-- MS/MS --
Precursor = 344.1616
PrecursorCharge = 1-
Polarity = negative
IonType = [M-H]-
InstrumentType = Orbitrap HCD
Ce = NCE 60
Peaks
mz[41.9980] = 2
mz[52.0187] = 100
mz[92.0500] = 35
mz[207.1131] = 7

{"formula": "C18H23N3O4", "smiles": "CC1(C)CC(NC(=O)C2CC(C(=O)O)=NN2c2ccccc2)CCO1"}
